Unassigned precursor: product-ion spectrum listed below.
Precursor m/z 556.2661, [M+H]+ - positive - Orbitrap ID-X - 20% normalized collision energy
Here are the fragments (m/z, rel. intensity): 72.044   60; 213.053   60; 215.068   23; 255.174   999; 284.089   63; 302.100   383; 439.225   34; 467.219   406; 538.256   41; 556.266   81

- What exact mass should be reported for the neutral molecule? 555.2596
- What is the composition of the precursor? C32H37F3NO4+
- Product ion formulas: 467.219 C29H30F3O2+, 302.100 C14H15F3NO3+, 284.089 C14H13F3NO2+, 255.174 C18H23O+, 213.053 C11H8F3O+
- Which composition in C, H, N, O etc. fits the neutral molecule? C32H36F3NO4
- What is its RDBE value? 14
- Anyone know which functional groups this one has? carboxylic acid, amide, benzene ring, trifluoromethyl
- Which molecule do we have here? Adomeglivant
- Output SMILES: Cc1cc(OC(CCC(F)(F)F)c2ccc(C(=O)NCCC(=O)O)cc2)cc(C)c1-c1ccc(C(C)(C)C)cc1
